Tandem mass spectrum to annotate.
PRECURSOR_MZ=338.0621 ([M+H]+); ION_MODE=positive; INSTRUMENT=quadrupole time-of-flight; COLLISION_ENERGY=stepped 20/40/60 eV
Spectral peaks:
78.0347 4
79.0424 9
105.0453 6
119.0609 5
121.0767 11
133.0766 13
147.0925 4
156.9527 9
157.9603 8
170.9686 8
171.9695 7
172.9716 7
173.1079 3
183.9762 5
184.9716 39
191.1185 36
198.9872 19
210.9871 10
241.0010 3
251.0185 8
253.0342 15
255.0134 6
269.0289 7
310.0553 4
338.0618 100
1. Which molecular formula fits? C13H16BrN5O
2. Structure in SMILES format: OC1(Cn2ccnn2)CCCN(c2ccncc2Br)C1
